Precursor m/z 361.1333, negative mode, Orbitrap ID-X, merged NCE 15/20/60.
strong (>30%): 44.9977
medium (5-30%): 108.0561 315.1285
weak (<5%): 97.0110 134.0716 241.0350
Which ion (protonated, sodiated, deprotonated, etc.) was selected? [M+HCOO]-
Proposed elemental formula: C16H20N4OS
Assign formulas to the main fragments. 108.0561 C5H6N3-
SMILES: Cc1csc(C(=O)N2CCC(Nc3cc(C)ncn3)CC2)c1
